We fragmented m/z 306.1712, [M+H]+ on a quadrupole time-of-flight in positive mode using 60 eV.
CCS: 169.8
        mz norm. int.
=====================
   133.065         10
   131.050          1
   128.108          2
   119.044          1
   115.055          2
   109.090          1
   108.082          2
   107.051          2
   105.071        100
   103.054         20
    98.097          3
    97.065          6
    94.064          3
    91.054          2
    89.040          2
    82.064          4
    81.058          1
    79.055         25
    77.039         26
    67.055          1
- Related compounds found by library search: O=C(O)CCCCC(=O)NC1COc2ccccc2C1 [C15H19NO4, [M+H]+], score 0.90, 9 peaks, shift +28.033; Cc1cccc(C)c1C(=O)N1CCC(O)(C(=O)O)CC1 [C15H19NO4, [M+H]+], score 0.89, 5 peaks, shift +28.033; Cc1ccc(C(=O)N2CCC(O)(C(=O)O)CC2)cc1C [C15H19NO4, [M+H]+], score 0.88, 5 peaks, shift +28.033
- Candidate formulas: C17H23NO4 (+4.0 ppm), C15H25F2NOS (+4.7 ppm), C11H24N5O3P (+7.4 ppm), C8H22F3N7S (+9.7 ppm); 19 CHNOPSFCl formulas within 10 ppm
- Which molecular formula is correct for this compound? C17H23NO4
- Determine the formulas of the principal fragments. 133.065 C9H9O+, 105.071 C8H9+, 103.054 C8H7+, 79.055 C6H7+, 77.039 C6H5+
- Can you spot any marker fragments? 91.054 = benzyl/tropylium, 77.039 = phenyl
- Predicted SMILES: CN(CC1(O)CCOCC1)C(=O)C1COc2ccccc2C1
